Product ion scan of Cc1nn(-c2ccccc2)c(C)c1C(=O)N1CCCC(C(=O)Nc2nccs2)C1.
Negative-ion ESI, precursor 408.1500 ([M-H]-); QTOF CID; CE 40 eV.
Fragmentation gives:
m/z,I(rel)
97.995,5
99.002,58
171.092,14
181.043,8
193.044,4
202.099,2
210.070,7
214.098,3
215.082,3
240.115,33
250.098,9
278.131,28
350.163,100
381.139,3
408.151,57
CCS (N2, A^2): 196.6
